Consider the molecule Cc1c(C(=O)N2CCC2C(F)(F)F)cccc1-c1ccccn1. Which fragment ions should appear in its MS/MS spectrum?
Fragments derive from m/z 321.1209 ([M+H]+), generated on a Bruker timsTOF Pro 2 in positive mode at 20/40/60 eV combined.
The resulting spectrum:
|peak_mz|I|assignment|
|-----|-----|-----|
|321.121|999|C17H16F3N2O+|
|167.074|304||
|196.076|281|C13H10NO+|
|168.081|237|C12H10N+|
|74.004|194||
|124.001|77|C3HF3NO+|
|109.026|70|C4H4F3+|
|152.032|50|C5H5F3NO+|
|170.096|40|C12H12N+|
|89.020|34|C4H3F2+|
|181.088|28||
|166.065|26|C12H8N+|
|182.096|25||
|141.070|21||
|180.081|21||
